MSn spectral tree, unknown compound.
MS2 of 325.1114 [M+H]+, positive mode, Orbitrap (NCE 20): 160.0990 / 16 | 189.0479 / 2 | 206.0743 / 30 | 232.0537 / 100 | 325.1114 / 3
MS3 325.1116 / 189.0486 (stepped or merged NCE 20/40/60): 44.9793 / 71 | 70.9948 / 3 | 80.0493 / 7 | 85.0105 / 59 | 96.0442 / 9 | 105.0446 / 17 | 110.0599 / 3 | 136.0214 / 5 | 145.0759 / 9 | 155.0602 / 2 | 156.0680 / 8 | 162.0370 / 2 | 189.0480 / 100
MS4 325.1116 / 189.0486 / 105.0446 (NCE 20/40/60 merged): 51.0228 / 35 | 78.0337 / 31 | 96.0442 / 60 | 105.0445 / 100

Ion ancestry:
C17H17N4OS+, minus C7H8N2O gives C10H9N2S+, minus C4H4S gives C6H5N2+
Formula: C17H16N4OS
Smiles: O=C(NCCc1csc(-c2ccccn2)n1)Nc1ccccc1
